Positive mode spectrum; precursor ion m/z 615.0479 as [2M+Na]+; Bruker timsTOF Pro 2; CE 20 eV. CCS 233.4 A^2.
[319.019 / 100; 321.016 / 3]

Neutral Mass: 296.0289
Formula: C12H12N2O3S2
